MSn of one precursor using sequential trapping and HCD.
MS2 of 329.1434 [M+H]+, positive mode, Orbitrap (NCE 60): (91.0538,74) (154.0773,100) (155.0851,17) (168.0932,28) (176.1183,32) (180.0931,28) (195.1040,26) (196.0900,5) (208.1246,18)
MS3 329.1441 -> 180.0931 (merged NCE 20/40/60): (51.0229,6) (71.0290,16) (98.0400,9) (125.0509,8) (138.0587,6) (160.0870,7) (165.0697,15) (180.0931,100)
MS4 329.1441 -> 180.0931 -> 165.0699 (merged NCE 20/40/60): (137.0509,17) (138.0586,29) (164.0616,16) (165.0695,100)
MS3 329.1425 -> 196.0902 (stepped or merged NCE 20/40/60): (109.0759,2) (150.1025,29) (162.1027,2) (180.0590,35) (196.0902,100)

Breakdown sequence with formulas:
C14H22FN4O2S+ -(C5H11NO2S)-> C9H11FN3+ -(CH3)-> C8H8FN3+
What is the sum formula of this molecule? C14H21FN4O2S
Translate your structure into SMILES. CCc1ncnc(N2CCC(NS(=O)(=O)C3CC3)CC2)c1F
Name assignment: N-[1-(6-ethyl-5-fluoropyrimidin-4-yl)piperidin-4-yl]cyclopropanesulfonamide
